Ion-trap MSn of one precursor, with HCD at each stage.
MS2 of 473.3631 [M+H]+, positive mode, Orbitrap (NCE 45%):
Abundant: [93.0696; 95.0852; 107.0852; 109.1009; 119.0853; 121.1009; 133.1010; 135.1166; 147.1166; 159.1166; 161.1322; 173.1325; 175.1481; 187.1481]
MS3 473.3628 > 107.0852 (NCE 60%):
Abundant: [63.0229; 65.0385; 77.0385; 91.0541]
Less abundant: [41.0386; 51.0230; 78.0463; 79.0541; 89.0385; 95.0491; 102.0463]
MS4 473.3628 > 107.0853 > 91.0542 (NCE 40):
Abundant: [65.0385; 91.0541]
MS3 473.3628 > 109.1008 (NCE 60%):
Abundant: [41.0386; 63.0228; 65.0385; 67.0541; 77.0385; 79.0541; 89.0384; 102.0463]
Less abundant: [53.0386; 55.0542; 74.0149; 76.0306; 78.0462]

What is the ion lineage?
C30H49O4+ -(C22H38O4)-> C8H11+ -(CH4)-> C7H7+
C30H49O4+ -(C22H36O4)-> C8H13+
Q: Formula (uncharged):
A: C30H48O4
Q: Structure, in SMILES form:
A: CC(C(O)C=CC(C)(C)O)C1CCC2(C)C3C(=O)C=C4C(CCC(O)C4(C)C)C3(C)CCC12C
